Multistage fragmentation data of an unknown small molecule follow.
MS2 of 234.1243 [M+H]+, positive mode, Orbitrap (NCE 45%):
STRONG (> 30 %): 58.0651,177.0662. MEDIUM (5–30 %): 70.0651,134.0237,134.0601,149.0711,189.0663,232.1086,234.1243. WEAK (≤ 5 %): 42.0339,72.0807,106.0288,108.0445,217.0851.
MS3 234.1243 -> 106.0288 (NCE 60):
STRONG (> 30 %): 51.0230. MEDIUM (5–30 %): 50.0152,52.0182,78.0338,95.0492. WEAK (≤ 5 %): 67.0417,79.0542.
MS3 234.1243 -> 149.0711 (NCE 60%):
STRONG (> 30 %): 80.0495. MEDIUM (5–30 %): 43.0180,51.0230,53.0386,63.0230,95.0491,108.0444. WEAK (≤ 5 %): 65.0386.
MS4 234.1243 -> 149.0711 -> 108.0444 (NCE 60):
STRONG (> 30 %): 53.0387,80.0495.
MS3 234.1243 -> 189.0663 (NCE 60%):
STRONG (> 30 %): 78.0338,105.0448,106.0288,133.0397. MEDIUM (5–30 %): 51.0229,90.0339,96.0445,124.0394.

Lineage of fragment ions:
C12H16N3O2+ -(C6H12N2O)-> C6H4NO+
C12H16N3O2+ -(C4H7NO)-> C8H9N2O+ -(C2H3N)-> C6H6NO+
C12H16N3O2+ -(C2H7N)-> C10H9N2O2+
1. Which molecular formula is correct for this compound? C12H15N3O2
2. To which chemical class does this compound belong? Organoheterocyclic compounds > Diazinanes > Piperazines
3. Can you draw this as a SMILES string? CN1CCN(c2cccc3[nH]c(=O)oc23)CC1
4. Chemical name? Pardoprunox
